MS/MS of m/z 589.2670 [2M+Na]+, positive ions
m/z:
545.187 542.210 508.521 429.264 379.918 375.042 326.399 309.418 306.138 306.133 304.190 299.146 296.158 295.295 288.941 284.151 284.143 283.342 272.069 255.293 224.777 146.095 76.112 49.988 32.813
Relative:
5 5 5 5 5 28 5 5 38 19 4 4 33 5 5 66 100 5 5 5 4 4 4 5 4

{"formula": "C15H19F2NO2", "smiles": "CC1CC(C)C(C(=O)NC(C)c2ccc(F)c(F)c2)O1", "instrument": "Bruker timsTOF Pro 2", "collision_energy": "stepped 20/40/60 eV", "ccs": "221.1"}
